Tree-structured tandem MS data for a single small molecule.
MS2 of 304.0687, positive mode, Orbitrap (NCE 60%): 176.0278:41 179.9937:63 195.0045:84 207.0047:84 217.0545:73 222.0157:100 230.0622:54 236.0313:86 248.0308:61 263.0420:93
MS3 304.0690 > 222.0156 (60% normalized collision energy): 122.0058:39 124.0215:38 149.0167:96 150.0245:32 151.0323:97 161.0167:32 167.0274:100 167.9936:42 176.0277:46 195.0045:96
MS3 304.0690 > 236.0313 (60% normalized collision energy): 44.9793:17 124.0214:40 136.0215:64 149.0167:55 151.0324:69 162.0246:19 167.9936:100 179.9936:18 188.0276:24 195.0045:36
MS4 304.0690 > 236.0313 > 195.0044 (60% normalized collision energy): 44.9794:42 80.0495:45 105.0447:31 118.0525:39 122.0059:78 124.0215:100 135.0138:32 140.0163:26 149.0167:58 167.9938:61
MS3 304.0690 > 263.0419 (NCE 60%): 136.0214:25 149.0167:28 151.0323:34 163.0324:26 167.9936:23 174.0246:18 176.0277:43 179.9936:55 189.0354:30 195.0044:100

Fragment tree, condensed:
C13H14N5S2+ -(C2H3N)-> C11H11N4S2+
1. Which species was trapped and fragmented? [M+H]+
2. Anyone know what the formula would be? C13H13N5S2
3. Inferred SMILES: CNc1nc(-c2cccc(-c3csc(NC)n3)n2)cs1
